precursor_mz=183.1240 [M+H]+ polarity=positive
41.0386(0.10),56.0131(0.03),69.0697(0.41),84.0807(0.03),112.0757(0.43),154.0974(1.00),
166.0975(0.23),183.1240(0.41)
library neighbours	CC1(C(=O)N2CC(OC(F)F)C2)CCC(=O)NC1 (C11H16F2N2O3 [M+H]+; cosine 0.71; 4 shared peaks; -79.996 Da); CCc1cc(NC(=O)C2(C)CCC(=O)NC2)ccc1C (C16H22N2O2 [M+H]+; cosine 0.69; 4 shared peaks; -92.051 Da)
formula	C8H14N4O
smiles	NCc1nnc(N2CCCCC2)o1
instrument	Orbitrap ID-X, MSn scans merged into one pseudo-MS2
collision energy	merged NCE 20/30/40/60
